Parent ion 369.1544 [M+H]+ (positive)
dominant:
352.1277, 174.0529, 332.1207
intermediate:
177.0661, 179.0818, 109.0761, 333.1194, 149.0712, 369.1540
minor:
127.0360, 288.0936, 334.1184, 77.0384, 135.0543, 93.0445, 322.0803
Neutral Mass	368.1460
Formula	C17H19F3N4O2
Smiles	CCc1n[nH]c(=O)c(C(=O)Nc2cc(CN)cc(C(F)(F)F)c2)c1CC
Instrument	Bruker timsTOF Pro 2
Collision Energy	20/40/60 eV combined
Ccs	192.4
